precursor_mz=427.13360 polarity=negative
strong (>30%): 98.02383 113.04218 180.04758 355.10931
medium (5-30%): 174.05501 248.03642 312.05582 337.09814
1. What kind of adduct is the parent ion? [M-H]-
2. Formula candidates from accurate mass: C18H20F4N6S (+0.6 ppm), C22H24N2O5S (+0.7 ppm), C19H28ClF3O3S (+2.1 ppm), C18H28F3O4PS (+2.5 ppm), C11H26F2N4O9S (+4.7 ppm); 113 CHNOPSFCl formulas within 5 ppm
3. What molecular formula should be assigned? C22H24N2O5S
4. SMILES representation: CCOC(=O)c1c(CC(C)C)csc1NC(=O)c1cccc(N2C(=O)CCC2=O)c1
5. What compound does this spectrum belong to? ethyl 2-[[3-(2,5-dioxopyrrolidin-1-yl)benzoyl]amino]-4-(2-methylpropyl)thiophene-3-carboxylate
6. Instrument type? Orbitrap ID-X
7. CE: 45% (normalized)
